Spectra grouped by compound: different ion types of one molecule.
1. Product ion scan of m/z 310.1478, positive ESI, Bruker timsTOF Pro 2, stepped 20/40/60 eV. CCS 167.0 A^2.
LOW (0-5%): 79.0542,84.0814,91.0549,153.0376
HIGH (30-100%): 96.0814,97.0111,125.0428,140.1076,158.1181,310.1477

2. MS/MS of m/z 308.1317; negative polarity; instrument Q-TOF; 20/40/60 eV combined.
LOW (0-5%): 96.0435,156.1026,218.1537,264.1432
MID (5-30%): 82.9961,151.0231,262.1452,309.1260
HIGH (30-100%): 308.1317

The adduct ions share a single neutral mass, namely 309.1405 from 310.1478 as [M+H]+; 309.1390 from 308.1317 as [M-H]-.
FORMULA	C16H23NO3S
FRAGMENTS	from the [M-H]- precursor, 151.0231 C8H7OS-, 82.9961 C4H3S-
SMILES	CC(Cc1cccs1)C(=O)N1CCCC(CCC(=O)O)C1
